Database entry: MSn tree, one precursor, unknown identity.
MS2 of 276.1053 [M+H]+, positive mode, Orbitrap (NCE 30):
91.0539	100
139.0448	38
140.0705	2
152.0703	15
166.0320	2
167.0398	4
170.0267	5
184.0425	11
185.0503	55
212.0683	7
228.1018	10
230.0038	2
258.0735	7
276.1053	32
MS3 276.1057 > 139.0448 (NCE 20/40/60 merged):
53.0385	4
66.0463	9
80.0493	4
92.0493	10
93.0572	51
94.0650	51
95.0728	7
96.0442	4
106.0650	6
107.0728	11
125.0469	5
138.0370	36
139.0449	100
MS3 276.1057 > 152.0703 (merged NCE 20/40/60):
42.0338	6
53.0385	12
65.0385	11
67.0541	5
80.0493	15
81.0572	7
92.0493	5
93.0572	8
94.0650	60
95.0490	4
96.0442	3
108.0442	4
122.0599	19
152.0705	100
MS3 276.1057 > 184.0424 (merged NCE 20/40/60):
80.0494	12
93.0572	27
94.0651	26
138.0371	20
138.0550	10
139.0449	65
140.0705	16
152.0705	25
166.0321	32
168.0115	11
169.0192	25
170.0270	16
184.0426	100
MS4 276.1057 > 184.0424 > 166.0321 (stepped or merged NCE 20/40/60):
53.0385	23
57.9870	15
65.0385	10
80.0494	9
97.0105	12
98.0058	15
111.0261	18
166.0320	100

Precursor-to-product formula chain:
C15H18NO2S+ -(C8H9O2)-> C7H9NS+
C15H18NO2S+ -(C7H8S)-> C8H10NO2+
C15H18NO2S+ -(C7H8)-> C8H10NO2S+ -(H2O)-> C8H8NOS+
What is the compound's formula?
C15H17NO2S
What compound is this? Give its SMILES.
c1ccc(CSc2c(OC)cc(C)nc2OC)cc1
